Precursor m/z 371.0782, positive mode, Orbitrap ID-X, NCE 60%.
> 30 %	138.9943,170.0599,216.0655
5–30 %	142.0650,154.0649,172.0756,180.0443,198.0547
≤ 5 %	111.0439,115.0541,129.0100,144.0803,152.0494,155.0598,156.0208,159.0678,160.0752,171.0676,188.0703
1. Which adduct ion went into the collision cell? [M+H]+
2. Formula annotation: C19H15ClN2O4
3. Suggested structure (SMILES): O=C(NC(Cc1cc(=O)[nH]c2ccccc12)C(=O)O)c1ccccc1Cl
